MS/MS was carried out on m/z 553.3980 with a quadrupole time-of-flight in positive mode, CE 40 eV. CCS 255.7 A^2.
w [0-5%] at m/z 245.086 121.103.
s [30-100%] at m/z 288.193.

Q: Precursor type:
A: [2M+Na]+
Q: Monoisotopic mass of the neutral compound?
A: 265.2042
Q: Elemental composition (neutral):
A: C16H27NO2
Q: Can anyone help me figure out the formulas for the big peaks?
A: 288.193 C16H27NNaO2+
Q: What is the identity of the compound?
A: 3-cyclopentyl-N-(2-cyclopropyloxan-4-yl)propanamide
Q: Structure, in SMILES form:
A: O=C(CCC1CCCC1)NC1CCOC(C2CC2)C1
